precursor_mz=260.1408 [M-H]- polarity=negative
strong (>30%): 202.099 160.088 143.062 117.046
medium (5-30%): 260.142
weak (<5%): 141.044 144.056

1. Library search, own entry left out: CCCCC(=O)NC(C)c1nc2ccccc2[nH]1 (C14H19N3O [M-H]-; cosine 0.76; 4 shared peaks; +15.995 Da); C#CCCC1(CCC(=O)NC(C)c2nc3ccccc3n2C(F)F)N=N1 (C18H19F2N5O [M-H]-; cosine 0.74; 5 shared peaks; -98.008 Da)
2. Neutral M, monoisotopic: 261.1477
3. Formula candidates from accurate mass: C7H19N9S (-1.3 ppm), C14H19N3O2 (+1.3 ppm), C11H20FN3O3 (-3.0 ppm), C12H24NO3P (-5.0 ppm), C13H24ClNO2 (-5.7 ppm); 8 CHNOPSFCl formulas within 10 ppm
4. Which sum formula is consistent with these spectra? C14H19N3O2
5. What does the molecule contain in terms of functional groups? amide; alcohol; benzene ring; imidazole
6. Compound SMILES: CC(NC(=O)CC(C)(C)O)c1nc2ccccc2[nH]1
7. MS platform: Bruker timsTOF Pro 2
8. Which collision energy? 20/40/60 eV combined
9. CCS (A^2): 163.3
